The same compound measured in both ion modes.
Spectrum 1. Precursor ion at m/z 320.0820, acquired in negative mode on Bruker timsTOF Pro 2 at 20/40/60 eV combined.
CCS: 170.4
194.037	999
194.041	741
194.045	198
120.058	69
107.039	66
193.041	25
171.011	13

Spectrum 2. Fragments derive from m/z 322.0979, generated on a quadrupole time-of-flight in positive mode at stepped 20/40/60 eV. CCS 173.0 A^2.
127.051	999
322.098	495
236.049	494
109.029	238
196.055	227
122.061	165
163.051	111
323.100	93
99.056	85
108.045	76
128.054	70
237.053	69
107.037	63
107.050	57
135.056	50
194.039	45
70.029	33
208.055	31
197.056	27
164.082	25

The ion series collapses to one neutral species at 321.0893 from 320.0820 as [M-H]-; 321.0906 from 322.0979 as [M+H]+.
Formula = C13H15N5O3S
Fragments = from the [M+H]+ precursor, 236.049 C10H10N3O2S+, 196.055 C8H10N3OS+, 194.039 C8H8N3OS+, 127.051 C5H7N2O2+, 99.056 C4H7N2O+
Smiles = C(=O)(CSc1nnc(-c2ccoc2C)n1C)N1CCNC1=O
